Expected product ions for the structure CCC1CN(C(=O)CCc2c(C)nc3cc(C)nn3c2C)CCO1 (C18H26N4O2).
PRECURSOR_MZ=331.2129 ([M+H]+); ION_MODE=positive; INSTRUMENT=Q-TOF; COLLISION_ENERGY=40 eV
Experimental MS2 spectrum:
331.214 122
218.129 24
216.114 305
176.119 29
176.083 56
174.103 999
133.077 30
116.108 49
CCS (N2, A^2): 185.2
